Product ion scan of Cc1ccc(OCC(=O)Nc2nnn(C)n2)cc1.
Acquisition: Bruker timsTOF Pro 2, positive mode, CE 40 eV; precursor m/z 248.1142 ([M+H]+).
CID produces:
140.0569 : 11% <C4H6N5O+>, 121.0648 : 11% <C8H9O+>, 112.0622 : 11% <C3H6N5+>, 108.0576 : 7%, 107.0495 : 4% <C7H7O+>, 103.0549 : 2% <C8H7+>, 99.0542 : 22%, 93.0703 : 14% <C7H9+>, 91.0546 : 100% <C7H7+>, 84.0559 : 9%, 77.0389 : 15% <C6H5+>, 65.0389 : 5% <C5H5+>
Ion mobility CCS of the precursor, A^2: 158.0
